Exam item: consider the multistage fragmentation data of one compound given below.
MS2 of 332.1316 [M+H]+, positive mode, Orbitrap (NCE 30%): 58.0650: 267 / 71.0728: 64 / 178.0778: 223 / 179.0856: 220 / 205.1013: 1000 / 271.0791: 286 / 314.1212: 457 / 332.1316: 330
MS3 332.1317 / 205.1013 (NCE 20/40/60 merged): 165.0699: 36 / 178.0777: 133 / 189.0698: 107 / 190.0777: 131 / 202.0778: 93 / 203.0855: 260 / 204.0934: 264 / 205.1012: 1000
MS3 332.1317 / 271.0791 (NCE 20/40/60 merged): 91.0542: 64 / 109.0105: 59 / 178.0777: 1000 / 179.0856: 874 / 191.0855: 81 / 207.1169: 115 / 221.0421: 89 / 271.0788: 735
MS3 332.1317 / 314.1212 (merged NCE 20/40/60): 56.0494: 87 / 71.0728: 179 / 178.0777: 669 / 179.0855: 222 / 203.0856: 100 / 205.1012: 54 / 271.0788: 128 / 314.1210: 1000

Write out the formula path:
C18H22NO3S+, minus C2H9NO3S gives C16H13+
C18H22NO3S+, minus C2H7NO gives C16H15O2S+
C18H22NO3S+, minus H2O gives C18H20NO2S+
Q: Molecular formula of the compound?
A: C18H21NO3S
Q: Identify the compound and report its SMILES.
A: CN(C)CCC1c2ccccc2C(O)c2ccccc2S1(=O)=O
